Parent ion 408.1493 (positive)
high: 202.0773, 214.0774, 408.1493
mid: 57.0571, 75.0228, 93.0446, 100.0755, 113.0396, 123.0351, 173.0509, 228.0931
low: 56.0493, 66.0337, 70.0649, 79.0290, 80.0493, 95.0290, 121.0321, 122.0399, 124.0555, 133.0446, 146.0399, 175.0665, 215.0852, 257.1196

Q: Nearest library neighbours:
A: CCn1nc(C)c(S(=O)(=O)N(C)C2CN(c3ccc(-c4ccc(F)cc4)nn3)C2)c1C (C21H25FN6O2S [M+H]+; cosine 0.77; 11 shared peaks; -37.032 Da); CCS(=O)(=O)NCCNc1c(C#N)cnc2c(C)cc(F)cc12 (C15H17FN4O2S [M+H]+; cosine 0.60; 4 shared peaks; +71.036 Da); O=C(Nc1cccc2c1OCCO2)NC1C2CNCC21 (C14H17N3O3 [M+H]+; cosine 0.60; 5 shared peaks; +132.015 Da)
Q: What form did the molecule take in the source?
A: [M+H]+
Q: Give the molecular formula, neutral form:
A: C18H22FN5O3S
Q: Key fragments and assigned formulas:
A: 228.0931 C13H11FN3+, 214.0774 C12H9FN3+, 202.0773 C11H9FN3+, 173.0509 C10H6FN2+, 57.0571 C3H7N+
Q: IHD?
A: 10
Q: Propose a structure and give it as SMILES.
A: CN(C1CN(c2ccc(-c3ccc(F)cc3)nn2)C1)S(=O)(=O)N1CCOCC1
Q: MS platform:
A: Orbitrap ID-X, MSn scans merged into one pseudo-MS2
Q: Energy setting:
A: merged NCE 20/40/45/60
